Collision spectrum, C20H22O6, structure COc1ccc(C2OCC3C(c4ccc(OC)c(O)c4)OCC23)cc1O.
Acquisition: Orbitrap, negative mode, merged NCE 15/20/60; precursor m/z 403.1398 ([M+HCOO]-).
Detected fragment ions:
- 44.998/100
- 109.029/2
- 121.029/13
- 122.037/3
- 135.045/3
- 137.024/9
- 151.039/3
- 161.024/3
- 163.040/3
- 175.040/2
- 177.055/2
- 179.034/2
- 342.109/3
- 357.132/59
